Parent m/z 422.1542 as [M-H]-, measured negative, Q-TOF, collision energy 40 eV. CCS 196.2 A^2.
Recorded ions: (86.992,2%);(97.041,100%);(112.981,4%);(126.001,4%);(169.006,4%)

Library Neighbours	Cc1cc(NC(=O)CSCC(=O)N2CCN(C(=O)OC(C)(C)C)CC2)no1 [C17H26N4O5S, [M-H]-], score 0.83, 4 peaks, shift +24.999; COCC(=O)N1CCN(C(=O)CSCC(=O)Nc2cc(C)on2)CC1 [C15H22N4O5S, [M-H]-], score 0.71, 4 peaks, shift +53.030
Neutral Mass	423.1617
Candidate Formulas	C23H25N3O3S (-0.4 ppm), C20H23F2N3O5 (+2.1 ppm), C11H22F5N9OS (+6.3 ppm), C23H25F4NS (-6.9 ppm), C16H33ClF2NO3PS (+9.3 ppm); 165 CHNOPSFCl formulas within 10 ppm
Formula	C23H25N3O3S
Fragments	169.006 C6H5N2O2S-; 126.001 C5H4NOS-; 97.041 C4H5N2O-
Groups	amide; thioether; benzene ring
Smiles	Cc1cc(NC(=O)CSCC(=O)N(C2CC2)C(C)c2cccc3ccccc23)no1
Name	N-cyclopropyl-2-({[(5-methyl-1,2-oxazol-3-yl)carbamoyl]methyl}sulfanyl)-N-[1-(naphthalen-1-yl)ethyl]acetamide
